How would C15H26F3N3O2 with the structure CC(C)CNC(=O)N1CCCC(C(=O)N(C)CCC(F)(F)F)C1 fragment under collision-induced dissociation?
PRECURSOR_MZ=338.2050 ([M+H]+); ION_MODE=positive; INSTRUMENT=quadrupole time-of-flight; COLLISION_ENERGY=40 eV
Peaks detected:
84.081: 65.1 C5H10N+, 90.035: 60.9, 94.065: 6.6 C6H8N+, 110.060: 20.9 C6H8NO+, 112.076: 32.2 C6H10NO+, 128.068: 8.3 C4H9F3N+, 138.056: 4.3 C7H8NO2+, 140.068: 15.0 C5H9F3N+, 154.048: 100.0 C5H7F3NO+, 210.111: 8.7 C9H15F3NO+, 211.145: 4.6 C11H19N2O2+, 237.121: 16.3 C10H16F3N2O+, 239.136: 11.2 C10H18F3N2O+, 265.117: 13.8 C11H16F3N2O2+
